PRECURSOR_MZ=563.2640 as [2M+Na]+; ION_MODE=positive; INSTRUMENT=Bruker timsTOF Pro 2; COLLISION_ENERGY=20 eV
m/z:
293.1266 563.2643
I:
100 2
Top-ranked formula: C16H18N2O2. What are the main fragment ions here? 293.1266 C16H18N2NaO2+.
